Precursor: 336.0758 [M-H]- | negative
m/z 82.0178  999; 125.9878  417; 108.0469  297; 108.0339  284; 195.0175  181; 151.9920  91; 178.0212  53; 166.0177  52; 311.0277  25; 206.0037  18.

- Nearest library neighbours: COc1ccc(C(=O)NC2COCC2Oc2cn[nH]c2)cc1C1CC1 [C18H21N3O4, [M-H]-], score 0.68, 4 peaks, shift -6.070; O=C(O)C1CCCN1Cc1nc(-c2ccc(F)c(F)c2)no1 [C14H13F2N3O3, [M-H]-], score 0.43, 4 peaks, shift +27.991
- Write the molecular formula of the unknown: C15H16ClN3O4
- Any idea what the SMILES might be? C1OCC(Oc2cn[nH]c2)C1NC(=O)c1ccc(OC)c(Cl)c1
- Instrument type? Bruker timsTOF Pro 2
- Collision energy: 60 eV
- Collision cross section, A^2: 179.2
